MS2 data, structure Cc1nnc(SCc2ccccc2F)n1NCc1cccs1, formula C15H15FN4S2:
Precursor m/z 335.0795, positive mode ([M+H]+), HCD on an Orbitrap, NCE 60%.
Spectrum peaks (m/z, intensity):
strong (>30%): 109.0445 [C7H6F+] 112.0212 [C5H6NS+]
medium (5-30%): 68.0492 85.0103 [C4H5S+] 96.0441
weak (<5%): 44.9792 [CHS+] 78.0335 84.0025 [C4H4S+] 115.0196 [C3H5N3S+] 128.0274 [C4H6N3S+]
